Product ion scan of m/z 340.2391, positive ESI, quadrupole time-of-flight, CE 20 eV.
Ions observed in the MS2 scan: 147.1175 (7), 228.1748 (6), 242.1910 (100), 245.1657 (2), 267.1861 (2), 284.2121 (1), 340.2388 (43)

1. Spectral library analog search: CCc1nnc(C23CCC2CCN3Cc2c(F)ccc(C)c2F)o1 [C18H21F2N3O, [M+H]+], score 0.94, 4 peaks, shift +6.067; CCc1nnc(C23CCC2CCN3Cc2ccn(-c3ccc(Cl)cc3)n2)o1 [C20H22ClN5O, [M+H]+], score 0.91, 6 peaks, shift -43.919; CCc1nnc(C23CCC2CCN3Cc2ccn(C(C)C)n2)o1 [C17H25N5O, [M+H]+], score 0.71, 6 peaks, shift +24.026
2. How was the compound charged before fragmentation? [M+H]+
3. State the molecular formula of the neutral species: C21H29N3O
4. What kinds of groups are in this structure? tertiary amine; benzene ring; pyrrolidine
5. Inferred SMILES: CCc1nnc(C23CCC2CCN3Cc2cccc(C(C)(C)C)c2)o1
